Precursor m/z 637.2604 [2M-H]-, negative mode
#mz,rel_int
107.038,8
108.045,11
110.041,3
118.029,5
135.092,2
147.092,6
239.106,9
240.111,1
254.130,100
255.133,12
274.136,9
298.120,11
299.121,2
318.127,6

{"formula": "C16H18FN3O3", "name": "4-fluoro-3-[2-(1,3,5-trimethyl-1H-pyrazol-4-yl)propanamido]benzoic acid", "smiles": "C(C)(C(=O)Nc1cc(C(=O)O)ccc1F)c1c(C)nn(C)c1C", "instrument": "Bruker timsTOF Pro 2", "collision_energy": "60 eV", "ccs": "237.7"}
